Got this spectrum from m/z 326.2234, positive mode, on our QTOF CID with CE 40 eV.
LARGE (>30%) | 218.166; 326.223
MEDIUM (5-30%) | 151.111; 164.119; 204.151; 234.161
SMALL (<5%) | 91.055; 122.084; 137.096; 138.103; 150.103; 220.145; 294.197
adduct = [M+H]+
formula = C20H27N3O
name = {3-benzyl-1-[2-(propan-2-yl)pyrimidin-4-yl]piperidin-3-yl}methanol
smiles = CC(C)c1nccc(N2CCCC(CO)(Cc3ccccc3)C2)n1
